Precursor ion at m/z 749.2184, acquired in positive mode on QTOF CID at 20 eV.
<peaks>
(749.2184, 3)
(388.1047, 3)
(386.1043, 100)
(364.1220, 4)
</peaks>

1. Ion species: [2M+Na]+
2. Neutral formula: C18H21NO5S
